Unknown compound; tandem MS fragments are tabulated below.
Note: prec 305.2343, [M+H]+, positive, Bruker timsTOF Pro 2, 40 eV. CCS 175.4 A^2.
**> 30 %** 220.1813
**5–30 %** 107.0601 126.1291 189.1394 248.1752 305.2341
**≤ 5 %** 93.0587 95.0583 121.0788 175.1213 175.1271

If [M+H]+ is correct, the neutral compound is 305.2343 - 1.0073 = 304.2270 Da.
Of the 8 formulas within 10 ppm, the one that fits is C17H28N4O (+2.3 ppm, RDBE 6).
Diagnostic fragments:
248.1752 C14H22N3O+, loss of C3H7N
220.1813 C13H22N3+, loss of C4H7NO
189.1394 C12H17N2+, loss of C5H12N2O
175.1213 C11H15N2+, loss of C6H14N2O
126.1291 C8H16N+, loss of C9H13N3O
107.0601 C6H7N2+, loss of C11H22N2O
Fragment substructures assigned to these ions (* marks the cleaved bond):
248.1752 *C(=O)N(C)CCC1CCN(c2ccncc2)CC1
220.1813 *N(C)CCC1CCN(c2ccncc2)CC1
189.1394 *CCC1CCN(c2ccncc2)CC1
175.1213 *CC1CCN(c2ccncc2)CC1
Compound: CCC(N)C(=O)N(C)CCC1CCN(c2ccncc2)CC1; Formula: C17H28N4O
